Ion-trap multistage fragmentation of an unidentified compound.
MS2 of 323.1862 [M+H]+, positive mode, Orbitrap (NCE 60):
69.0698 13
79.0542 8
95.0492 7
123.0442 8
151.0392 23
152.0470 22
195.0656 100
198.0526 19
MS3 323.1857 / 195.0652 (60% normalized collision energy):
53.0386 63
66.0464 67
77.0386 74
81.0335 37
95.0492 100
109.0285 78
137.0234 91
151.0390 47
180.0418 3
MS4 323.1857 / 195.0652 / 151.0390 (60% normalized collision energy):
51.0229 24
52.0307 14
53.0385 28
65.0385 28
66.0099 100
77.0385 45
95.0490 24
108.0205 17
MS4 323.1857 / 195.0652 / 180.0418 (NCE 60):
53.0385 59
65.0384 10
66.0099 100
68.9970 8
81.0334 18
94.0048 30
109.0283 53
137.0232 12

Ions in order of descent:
C18H27O5+, minus C8H16O gives C10H11O4+, minus C2H4O gives C8H7O3+
C18H27O5+, minus C8H16O gives C10H11O4+, minus CH3 gives C9H8O4+
1. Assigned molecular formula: C18H26O5
2. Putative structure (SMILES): COc1cc(OC)c(C(=O)OC2CC(C)CC(C)C2)cc1OC
